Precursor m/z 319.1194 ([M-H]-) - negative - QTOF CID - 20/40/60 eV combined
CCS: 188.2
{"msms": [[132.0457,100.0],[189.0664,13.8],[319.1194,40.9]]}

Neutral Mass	320.1273
Formula	C18H16N4O2
Fragments	189.0664 C10H9N2O2-, 132.0457 C8H6NO-
Smiles	c12ccccc1[nH]c(CN(C)C(=O)c1cc3nc(C)ccc3o1)n2
